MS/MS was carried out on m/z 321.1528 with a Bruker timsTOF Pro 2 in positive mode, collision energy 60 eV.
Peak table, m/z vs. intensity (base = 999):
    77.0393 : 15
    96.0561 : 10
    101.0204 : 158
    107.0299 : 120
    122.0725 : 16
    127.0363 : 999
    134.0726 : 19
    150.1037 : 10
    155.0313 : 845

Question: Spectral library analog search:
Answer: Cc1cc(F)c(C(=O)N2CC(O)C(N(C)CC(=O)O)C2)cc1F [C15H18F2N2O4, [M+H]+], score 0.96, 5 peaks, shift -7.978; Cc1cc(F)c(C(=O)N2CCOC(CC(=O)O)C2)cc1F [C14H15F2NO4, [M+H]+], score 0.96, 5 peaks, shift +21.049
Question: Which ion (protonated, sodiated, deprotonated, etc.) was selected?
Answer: [M+H]+
Question: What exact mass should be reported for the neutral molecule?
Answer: 320.1449
Question: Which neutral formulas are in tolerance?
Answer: C16H18F2N4O (+2.0 ppm), C19H17FN4 (+5.6 ppm), C15H22F2O5 (+6.2 ppm), C13H22F2N4OS (-8.5 ppm); 36 CHNOPSFCl formulas within 10 ppm
Question: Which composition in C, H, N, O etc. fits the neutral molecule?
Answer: C16H18F2N4O
Question: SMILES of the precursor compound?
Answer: Cc1nc(C2CCCCN2C(=O)c2cc(F)c(C)cc2F)n[nH]1
